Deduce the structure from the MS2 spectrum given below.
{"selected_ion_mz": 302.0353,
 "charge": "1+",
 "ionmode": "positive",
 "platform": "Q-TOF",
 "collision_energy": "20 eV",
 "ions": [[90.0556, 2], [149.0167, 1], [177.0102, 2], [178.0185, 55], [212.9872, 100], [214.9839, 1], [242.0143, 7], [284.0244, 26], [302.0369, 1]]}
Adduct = [M+H]+
Formula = C13H13Cl2NO3
Smiles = O=C(O)CCNC(=O)C1CC1c1cccc(Cl)c1Cl
